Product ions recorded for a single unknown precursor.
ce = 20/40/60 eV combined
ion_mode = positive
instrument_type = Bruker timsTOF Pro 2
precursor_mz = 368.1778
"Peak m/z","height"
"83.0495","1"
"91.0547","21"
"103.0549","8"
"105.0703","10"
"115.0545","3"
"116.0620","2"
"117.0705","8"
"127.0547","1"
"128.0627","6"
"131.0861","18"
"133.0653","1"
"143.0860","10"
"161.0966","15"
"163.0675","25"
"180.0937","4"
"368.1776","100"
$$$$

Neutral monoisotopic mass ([M+H]+): 368.1778 - 1.0073 = 367.1705 Da
We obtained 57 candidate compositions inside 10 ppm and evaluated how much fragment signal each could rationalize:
C18H23F2N3O3 -0.6 ppm, 100%
C14H22FN9S +0.6 ppm, 100%
C22H26NO2P +1.1 ppm, 100%
C21H22FN3O2 +2.5 ppm, 100%
C13H21N9O4 -3.1 ppm, 100%
No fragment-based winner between C21H22FN3O2 and C13H21N9O4; C21H22FN3O2 is assigned (+2.5 ppm, RDBE 12).
How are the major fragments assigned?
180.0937 C9H11FN3+, loss of C12H12O2
163.0675 C9H8FN2+, loss of C12H15NO2
161.0966 C11H13O+, loss of C10H10FN3O
143.0860 C11H11+, loss of C10H12FN3O2
105.0703 C8H9+, loss of C13H14FN3O2
91.0547 C7H7+, loss of C14H16FN3O2
Which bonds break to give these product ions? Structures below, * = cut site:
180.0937 *NCc1nc2cc(F)ccc2n1C
163.0675 *Cc1nc2cc(F)ccc2n1C
161.0966 *C1(c2ccccc2)CCOCC1
Assigned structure Cn1c(CNC(=O)C2(c3ccccc3)CCOCC2)nc2cc(F)ccc21; molecular formula C21H22FN3O2.
